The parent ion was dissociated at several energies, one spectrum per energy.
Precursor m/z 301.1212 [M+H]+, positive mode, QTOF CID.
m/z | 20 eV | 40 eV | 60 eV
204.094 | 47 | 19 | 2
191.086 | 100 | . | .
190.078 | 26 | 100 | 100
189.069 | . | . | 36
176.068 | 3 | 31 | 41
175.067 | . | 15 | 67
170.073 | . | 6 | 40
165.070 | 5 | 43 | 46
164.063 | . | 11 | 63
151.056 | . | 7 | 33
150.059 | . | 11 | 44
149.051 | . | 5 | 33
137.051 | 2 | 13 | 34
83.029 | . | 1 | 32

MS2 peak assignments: 175.067 C10H8FN2+. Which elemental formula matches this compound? C14H13FN6O. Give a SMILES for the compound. Fc1ccc(NCc2ccon2)cc1-n1nnnc1C1CC1. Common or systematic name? 3-(5-cyclopropyl-1H-1,2,3,4-tetrazol-1-yl)-4-fluoro-N-[(1,2-oxazol-3-yl)methyl]aniline.
